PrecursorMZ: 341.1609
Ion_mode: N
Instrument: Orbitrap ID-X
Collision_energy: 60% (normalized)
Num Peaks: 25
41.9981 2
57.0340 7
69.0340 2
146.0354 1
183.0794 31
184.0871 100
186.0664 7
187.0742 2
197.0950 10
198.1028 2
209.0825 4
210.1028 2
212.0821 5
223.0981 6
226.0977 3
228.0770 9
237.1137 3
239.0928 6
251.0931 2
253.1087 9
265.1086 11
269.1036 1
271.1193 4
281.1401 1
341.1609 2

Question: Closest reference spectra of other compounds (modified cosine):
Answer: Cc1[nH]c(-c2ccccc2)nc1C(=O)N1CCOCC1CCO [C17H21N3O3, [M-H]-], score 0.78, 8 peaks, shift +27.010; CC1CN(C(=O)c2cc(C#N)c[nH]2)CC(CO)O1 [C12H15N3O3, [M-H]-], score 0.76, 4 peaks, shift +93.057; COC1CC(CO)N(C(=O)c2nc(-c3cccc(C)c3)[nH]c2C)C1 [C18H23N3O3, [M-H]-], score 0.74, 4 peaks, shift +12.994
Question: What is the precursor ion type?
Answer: [M-H]-
Question: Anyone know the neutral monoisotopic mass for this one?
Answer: 342.1692
Question: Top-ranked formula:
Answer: C18H22N4O3
Question: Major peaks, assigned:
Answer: 265.1086 C15H13N4O-; 253.1087 C14H13N4O-; 228.0770 C12H10N3O2-; 223.0981 C13H11N4-; 186.0664 C10H8N3O-; 184.0871 C11H10N3-; 183.0794 C11H9N3-; 57.0340 C3H5O-
Question: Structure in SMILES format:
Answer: O=C(c1ccc(-c2n[nH]c(C3CC3)n2)cc1)N1CCOCC1CCO
